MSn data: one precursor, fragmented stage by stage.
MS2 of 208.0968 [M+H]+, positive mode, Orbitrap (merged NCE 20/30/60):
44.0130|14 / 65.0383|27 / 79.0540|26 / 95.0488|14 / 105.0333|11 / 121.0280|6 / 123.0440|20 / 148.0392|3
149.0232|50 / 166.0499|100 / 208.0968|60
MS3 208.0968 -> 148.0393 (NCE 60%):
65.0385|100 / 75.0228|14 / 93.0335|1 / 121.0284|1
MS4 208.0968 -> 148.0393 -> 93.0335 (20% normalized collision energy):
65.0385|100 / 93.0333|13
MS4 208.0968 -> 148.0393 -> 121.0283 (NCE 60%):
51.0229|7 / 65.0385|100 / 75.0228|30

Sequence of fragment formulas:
C11H14NO3+ -(C3H8O)-> C8H6NO2+ -(C2HNO)-> C6H5O+
C11H14NO3+ -(C3H8O)-> C8H6NO2+ -(CHN)-> C7H5O2+
formula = C11H13NO3
smiles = CC(C)NC(=O)c1ccc(C(=O)O)cc1
name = N-Isopropylterephthalamic acid
